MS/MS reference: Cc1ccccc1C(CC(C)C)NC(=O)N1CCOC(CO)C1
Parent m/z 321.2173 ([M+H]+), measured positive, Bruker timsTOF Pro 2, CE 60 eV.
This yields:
over 30%	105.071 [C8H9+]
5 to 30%	103.055 [C8H7+]; 79.055 [C6H7+]; 77.039 [C6H5+]
